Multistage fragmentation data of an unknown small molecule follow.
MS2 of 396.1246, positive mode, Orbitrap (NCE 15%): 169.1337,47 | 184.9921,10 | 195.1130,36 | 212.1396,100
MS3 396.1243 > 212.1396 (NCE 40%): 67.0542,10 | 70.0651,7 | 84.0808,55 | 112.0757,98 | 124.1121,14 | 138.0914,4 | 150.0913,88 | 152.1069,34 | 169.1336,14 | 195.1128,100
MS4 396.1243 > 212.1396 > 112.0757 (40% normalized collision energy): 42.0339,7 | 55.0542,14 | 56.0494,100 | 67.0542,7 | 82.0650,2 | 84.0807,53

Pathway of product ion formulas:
C19H24Cl2N3O2+ -(C9H6Cl2)-> C10H18N3O2+ -(C4H8N2O)-> C6H10NO+
- Adduct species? [M+H]+
- What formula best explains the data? C19H23Cl2N3O2
- Assigned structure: O=C1CC(C2CCCCN2C(=O)NC2CCc3c2ccc(Cl)c3Cl)CN1
